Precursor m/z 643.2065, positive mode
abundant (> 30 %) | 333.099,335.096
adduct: [2M+Na]+
formula: C15H19ClN2O3
instrument: Bruker timsTOF Pro 2
collision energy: 20/40/60 eV combined
ccs: 250.9
